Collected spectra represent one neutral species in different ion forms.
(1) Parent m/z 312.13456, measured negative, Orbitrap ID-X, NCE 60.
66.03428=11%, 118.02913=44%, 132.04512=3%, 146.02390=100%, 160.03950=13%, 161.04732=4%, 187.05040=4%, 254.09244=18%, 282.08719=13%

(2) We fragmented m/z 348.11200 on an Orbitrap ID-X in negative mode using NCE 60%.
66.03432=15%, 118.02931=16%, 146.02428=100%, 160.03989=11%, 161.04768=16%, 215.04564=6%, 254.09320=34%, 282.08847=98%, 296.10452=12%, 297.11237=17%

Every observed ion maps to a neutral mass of 313.1418 from 312.13456 as [M-H]-; 313.1426 from 348.11200 as [M+Cl]-.
Question: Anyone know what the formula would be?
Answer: C17H19N3O3
Question: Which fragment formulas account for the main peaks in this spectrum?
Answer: from the [M-H]- precursor, 282.08719 C15H12N3O3-, 254.09244 C14H12N3O2-, 160.03950 C9H6NO2-, 118.02913 C7H4NO-, 66.03428 C4H4N-
Question: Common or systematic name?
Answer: 5,6-dimethoxy-N-[2-(1H-pyrrol-1-yl)ethyl]-1H-indole-2-carboxamide
Question: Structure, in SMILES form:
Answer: COc1cc2cc(C(=O)NCCn3cccc3)[nH]c2cc1OC
